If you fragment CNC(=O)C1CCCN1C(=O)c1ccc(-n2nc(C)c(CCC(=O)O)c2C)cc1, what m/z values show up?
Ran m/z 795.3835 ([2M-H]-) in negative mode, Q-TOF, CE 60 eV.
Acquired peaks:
strong (>30%): 397.188
medium (5-30%): 199.124 340.165
weak (<5%): 125.036 243.113 256.145 296.176 300.135 337.166
